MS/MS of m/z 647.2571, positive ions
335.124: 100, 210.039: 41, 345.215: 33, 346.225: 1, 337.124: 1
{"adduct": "[2M+Na]+", "formula": "C15H16N6O2", "fragments": "335.124 C15H16N6NaO2+; 210.039 C8H5N5NaO+", "smiles": "CC(c1ccco1)N(C)C(=O)Nc1cnn(-c2ncccn2)c1", "instrument": "Bruker timsTOF Pro 2", "collision_energy": "40 eV", "ccs": "254.3"}
